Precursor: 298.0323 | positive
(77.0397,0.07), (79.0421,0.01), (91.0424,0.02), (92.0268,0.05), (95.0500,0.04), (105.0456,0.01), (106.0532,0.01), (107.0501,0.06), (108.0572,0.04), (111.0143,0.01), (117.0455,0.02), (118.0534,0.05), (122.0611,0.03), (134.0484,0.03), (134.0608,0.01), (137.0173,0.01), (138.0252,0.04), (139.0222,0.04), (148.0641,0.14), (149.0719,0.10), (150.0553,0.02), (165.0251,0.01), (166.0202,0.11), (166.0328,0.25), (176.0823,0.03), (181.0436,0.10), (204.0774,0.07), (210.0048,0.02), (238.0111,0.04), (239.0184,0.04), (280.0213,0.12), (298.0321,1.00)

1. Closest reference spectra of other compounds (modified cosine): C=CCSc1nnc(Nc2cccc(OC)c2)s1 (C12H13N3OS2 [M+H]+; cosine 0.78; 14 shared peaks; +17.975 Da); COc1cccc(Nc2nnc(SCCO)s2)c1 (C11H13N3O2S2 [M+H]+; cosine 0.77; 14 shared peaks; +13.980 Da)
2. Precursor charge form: [M+H]+
3. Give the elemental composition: C11H11N3O3S2
4. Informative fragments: 77.0397 = phenyl
5. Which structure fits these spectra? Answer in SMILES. COc1cccc(Nc2nnc(SCC(=O)O)s2)c1
6. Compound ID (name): 2-({5-[(3-methoxyphenyl)amino]-1,3,4-thiadiazol-2-yl}sulfanyl)acetic acid
7. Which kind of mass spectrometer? Bruker timsTOF Pro 2
8. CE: stepped 20/40/60 eV
9. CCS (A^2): 165.9
